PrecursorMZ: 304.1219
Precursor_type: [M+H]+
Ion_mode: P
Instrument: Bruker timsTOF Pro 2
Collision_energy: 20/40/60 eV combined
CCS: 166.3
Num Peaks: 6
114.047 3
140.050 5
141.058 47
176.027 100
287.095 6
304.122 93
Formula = C16H18ClN3O
Smiles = Clc1cc(CN2CCC(CC(N)=O)C2)c2ncccc2c1
